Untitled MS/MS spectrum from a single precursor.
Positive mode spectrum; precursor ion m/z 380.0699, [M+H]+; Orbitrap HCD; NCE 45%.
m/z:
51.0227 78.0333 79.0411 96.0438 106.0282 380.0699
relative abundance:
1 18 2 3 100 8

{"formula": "C19H13N3O4S", "groups": "ester, aniline nitrogen, sulfonamide, benzene ring, pyridine", "smiles": "O=C(Oc1ccc(NC2=NS(=O)(=O)c3ccccc32)cc1)c1cccnc1"}
